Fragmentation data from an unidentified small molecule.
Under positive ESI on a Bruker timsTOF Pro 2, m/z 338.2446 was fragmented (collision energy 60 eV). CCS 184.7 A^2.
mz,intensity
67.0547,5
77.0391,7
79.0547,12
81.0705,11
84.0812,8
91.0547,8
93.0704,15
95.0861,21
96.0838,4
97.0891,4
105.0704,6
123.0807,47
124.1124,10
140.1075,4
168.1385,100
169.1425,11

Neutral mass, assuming [M+H]+: 338.2446 - 1.0073 = 337.2373 Da.
Of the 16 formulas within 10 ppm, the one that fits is C18H31N3O3 (+2.3 ppm, RDBE 5).
Major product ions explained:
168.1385 C10H18NO+, loss of C8H14N2O2
123.0807 C8H11O+, loss of C10H21N3O2
95.0861 C7H11+, loss of C11H21N3O3
93.0704 C7H9+, loss of C11H23N3O3
79.0547 C6H7+, loss of C12H25N3O3
Fragment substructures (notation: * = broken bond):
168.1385 *CN1CCCC2(CCOCC2)C1
Structure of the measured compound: N-[1-(2-{9-oxa-2-azaspiro[5.5]undecan-2-yl}acetyl)piperidin-3-yl]acetamide, C18H31N3O3, C(C)(=O)NC1CCCN(C(=O)CN2CCCC3(CCOCC3)C2)C1.
